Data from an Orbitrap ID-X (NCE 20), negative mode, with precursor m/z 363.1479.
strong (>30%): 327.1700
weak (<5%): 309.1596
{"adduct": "[M+Cl]-", "formula": "C19H24N2O3", "fragments": "327.1700 C19H23N2O3-; 309.1596 C19H21N2O2-", "class": "Benzene and substituted derivatives / Benzoic acids and derivatives", "smiles": "c1cccc(CCC(C)NCC(O)c2ccc(O)c(C(N)=O)c2)c1", "name": "labetalol"}
